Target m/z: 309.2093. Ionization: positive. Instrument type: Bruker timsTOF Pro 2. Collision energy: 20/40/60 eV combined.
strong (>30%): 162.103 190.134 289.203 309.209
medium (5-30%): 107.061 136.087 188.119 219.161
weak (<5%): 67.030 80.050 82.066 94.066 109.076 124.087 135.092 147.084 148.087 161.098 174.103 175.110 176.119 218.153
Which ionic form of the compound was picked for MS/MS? [M+H]+. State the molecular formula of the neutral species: C16H25FN4O. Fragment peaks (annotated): 289.203 C16H25N4O+, 190.134 C11H16N3+, 162.103 C9H12N3+. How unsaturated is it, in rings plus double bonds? 6. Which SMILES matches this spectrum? Cc1cc(C)nc(N2CCCC(N(C)C(=O)C(C)(C)F)C2)n1.
